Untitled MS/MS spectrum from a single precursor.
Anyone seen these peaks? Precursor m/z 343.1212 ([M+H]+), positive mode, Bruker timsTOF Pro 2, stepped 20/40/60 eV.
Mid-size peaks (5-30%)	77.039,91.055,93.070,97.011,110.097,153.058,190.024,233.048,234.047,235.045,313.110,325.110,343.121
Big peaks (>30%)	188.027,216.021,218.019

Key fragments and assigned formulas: 233.048 C12H10ClN2O+, 216.021 C12H7ClNO+, 188.027 C11H7ClN+, 153.058 C11H7N+, 110.097 C7H12N+. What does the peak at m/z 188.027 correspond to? C11H7ClN+. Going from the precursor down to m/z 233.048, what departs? C7H10O. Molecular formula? C19H19ClN2O2. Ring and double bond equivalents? 11. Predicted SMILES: O=C(NCC1CC12CCOC2)c1cc(-c2ccccn2)ccc1Cl.
